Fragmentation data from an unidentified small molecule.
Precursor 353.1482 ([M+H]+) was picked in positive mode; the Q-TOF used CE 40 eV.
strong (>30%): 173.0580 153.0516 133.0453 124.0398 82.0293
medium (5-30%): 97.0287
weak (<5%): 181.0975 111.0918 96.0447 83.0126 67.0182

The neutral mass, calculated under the [M+H]+ assumption, is 353.1482 - 1.0073 = 352.1409 Da.
Of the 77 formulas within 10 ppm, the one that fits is C18H19F3N2O2 (+3.0 ppm, RDBE 9).
Assign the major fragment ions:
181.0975 C9H13N2O2+, loss of C9H7F3
173.0580 C9H8F3+, loss of C9H12N2O2
133.0453 C9H6F+, loss of C9H14F2N2O2
124.0398 C6H6NO2+, loss of C12H14F3N
96.0447 C5H6NO+, loss of C13H14F3NO
82.0293 C4H4NO+, loss of C14H16F3NO
Pieces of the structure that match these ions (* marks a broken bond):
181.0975 *N(C(=O)c1c(C)noc1C)C1CC1
173.0580 *C(C)c1cccc(C(F)(F)F)c1
124.0398 *C(=O)c1c(C)noc1C
96.0447 *c1c(C)noc1C
Verdict: Cc1noc(C)c1C(=O)N(C1CC1)C(C)c1cccc(C(F)(F)F)c1 (formula C18H19F3N2O2).
